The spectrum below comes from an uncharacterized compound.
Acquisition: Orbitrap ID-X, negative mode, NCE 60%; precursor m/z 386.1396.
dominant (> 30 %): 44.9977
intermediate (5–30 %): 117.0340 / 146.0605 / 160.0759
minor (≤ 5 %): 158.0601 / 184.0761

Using [M+HCOO]-, the arithmetic 386.1396 - 44.9982 gives 341.1414 Da for M.
29 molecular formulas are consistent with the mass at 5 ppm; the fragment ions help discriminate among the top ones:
C23H19NO2 -0.5 ppm, 100%
C13H17F2N7O2 +0.6 ppm, 100%
C18H20ClN5 +2.0 ppm, 100%
C16H19N7S -2.5 ppm, 100%
C20H20FNO3 -3.9 ppm, 100%
Coverage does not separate C20H20FNO3 from C23H19NO2; the formula is C20H20FNO3 (-3.9 ppm, RDBE 11).
My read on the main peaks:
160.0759 C10H10NO-, loss of C11H11FO4
146.0605 C9H8NO-, loss of C12H13FO4
117.0340 C8H5O-, loss of C13H16FNO4
Q: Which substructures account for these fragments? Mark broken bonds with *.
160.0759 *CNC(=O)CCc1ccccc1*
146.0605 *NC(=O)CCc1ccccc1*
117.0340 *c1cc2ccccc2o1
Correct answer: CC(O)(CNC(=O)CCc1ccccc1F)c1cc2ccccc2o1 with formula C20H20FNO3
